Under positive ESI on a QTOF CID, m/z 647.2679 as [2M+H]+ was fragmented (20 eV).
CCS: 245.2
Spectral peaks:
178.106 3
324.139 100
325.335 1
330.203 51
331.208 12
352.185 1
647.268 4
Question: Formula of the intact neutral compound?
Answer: C15H21N3O3S
